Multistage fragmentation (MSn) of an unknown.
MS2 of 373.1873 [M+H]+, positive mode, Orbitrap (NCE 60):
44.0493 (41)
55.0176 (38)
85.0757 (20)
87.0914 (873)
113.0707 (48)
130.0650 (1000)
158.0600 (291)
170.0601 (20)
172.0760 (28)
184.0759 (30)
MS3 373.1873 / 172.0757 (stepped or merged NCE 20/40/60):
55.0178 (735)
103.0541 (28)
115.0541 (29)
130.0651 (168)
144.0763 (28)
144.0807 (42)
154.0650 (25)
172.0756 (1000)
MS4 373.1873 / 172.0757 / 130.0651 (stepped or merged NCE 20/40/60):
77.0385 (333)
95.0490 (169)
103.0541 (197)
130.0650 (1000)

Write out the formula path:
C19H25N4O4+, minus C8H15N3O3 gives C11H10NO+, minus C2H2O gives C9H8N+
Q: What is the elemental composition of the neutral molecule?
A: C19H24N4O4
Q: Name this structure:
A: N-({4-[3-(1H-indol-3-yl)propanoyl]piperazin-1-yl}carbonyl)-beta-alanine
Q: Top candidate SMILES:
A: O=C(O)CCNC(=O)N1CCN(C(=O)CCc2c[nH]c3ccccc23)CC1
